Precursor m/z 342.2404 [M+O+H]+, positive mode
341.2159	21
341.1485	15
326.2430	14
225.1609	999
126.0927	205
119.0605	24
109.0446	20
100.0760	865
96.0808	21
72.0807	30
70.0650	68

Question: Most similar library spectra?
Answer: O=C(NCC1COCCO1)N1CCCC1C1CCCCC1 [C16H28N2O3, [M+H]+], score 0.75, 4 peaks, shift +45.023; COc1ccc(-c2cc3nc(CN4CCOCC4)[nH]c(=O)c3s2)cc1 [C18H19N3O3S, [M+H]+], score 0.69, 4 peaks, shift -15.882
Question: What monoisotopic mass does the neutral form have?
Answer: 325.2365
Question: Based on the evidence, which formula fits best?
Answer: C17H31N3O3
Question: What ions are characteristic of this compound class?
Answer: 100.0760 = methylene-morpholinium; 70.0650 = pyrrolinium (proline/pyrrolidine immonium)
Question: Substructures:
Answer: amide, methoxy, tertiary amine, morpholine, pyrrolidine
Question: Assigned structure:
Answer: COC1CCN(C2CCCC2N(C)C(=O)CN2CCOCC2)C1
Question: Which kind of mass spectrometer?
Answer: Bruker timsTOF Pro 2
Question: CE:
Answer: stepped 20/40/60 eV
Question: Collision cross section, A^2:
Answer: 174.7
